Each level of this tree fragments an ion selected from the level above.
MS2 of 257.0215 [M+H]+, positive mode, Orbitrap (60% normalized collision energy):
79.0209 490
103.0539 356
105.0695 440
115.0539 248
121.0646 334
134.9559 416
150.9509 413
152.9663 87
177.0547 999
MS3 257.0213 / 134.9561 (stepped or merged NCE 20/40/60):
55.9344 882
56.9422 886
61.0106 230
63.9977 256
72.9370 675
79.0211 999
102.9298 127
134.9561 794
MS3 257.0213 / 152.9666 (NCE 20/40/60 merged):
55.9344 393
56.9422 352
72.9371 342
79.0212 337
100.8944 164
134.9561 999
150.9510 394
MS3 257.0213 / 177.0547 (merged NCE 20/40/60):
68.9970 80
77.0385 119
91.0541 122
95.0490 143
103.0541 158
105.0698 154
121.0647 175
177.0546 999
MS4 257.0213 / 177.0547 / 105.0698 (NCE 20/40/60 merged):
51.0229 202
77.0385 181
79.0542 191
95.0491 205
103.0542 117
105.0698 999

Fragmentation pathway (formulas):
C10H10O6P+, minus HO3P gives C10H9O3+
1. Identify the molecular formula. C10H9O6P
2. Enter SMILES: Cc1cc(=O)oc2cc(OP(=O)(O)O)ccc12
3. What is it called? 4-Methylumbelliferyl phosphate
